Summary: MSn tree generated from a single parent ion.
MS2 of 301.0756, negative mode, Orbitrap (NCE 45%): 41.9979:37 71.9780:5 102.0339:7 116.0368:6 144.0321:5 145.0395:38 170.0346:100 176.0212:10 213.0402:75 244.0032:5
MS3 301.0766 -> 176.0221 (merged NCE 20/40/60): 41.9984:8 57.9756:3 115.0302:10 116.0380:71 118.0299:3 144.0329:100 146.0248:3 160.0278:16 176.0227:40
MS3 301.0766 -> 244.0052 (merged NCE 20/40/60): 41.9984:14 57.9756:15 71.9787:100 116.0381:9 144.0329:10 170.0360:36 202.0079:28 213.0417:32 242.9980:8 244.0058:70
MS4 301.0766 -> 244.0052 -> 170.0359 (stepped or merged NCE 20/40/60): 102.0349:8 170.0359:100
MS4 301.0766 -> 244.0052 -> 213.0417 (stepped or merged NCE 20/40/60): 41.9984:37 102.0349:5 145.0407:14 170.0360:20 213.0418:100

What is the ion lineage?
C14H13N4O2S- -(C4H9)-> C10H4N4O2S-
- Which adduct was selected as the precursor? [M-H]-
- Molecular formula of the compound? C14H14N4O2S
- Compound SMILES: CCCCSc1nc(=O)c2nc3ccccc3c(=O)n2[nH]1
